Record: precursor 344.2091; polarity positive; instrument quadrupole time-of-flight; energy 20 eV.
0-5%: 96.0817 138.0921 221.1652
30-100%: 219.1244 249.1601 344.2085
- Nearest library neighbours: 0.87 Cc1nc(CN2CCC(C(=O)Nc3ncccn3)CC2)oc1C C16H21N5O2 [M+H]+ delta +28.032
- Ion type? [M+H]+
- What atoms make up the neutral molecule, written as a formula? C18H25N5O2
- Annotate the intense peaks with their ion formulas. 249.1601 C14H21N2O2+, 219.1244 C11H15N4O+, 138.0921 C8H12NO+
- Assigned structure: CC(C)(C)c1cnc(CN2CCC(C(=O)Nc3ncccn3)CC2)o1
